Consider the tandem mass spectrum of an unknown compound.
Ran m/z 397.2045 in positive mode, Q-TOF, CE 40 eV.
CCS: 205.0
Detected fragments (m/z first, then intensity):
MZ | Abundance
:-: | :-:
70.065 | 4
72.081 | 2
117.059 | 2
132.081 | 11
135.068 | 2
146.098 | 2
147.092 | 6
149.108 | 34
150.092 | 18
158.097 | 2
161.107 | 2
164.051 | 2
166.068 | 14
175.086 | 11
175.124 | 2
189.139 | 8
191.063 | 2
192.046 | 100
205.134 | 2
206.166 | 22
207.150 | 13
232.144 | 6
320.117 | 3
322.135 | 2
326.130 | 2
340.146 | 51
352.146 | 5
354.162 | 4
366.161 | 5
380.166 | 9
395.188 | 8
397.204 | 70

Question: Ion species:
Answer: [M+H]+
Question: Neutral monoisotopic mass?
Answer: 396.1962
Question: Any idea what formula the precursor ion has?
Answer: C22H26FN4O2+
Question: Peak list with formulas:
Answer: 380.166 C21H21FN4O2+; 366.161 C21H21FN3O2+; 340.146 C19H19FN3O2+; 232.144 C13H18N3O+; 192.046 C10H7FNO2+; 189.139 C12H17N2+; 175.086 C10H11N2O+; 166.068 C9H9FNO+
Question: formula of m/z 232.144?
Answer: C13H18N3O+
Question: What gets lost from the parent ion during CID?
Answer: CH5N (methylamine) to 366.161
Question: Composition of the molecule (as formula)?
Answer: C22H25FN4O2
Question: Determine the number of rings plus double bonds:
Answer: 12
Question: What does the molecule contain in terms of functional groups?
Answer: amide, lactam, tertiary amine, aniline nitrogen, benzene ring, piperazine, aryl fluoride
Question: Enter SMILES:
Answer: Cc1cc(NC(=O)c2cc3c(cc2F)NC(=O)CC3)cc(N2CCN(C)CC2)c1
